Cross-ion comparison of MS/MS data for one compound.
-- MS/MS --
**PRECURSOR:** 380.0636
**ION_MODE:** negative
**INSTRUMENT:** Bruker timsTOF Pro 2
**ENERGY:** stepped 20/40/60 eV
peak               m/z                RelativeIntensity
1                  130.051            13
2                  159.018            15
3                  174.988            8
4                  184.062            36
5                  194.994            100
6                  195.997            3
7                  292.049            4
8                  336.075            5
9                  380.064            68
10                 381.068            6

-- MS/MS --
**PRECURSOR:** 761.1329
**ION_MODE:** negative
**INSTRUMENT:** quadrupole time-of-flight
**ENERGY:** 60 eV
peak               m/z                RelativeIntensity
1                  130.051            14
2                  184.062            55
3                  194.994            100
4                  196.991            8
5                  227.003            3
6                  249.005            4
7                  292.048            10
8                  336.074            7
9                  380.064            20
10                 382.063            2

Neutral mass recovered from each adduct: 381.0709 from 380.0636 as [M-H]-, 381.0701 from 761.1329 as [2M-H]-.
Which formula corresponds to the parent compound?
C14H15ClF3N3O4
Write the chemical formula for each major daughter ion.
from the [M-H]- precursor, 194.994 C6H3ClF3N2-, 184.062 C8H10NO4-, 174.988 C6H2ClF2N2-, 159.018 C6H2F3N2-, 130.051 C5H8NO3-
Which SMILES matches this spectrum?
O=C(O)C1CN(C(=O)CCNc2ncc(C(F)(F)F)cc2Cl)CCO1
Identified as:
4-(3-{[3-chloro-5-(trifluoromethyl)pyridin-2-yl]amino}propanoyl)morpholine-2-carboxylic acid
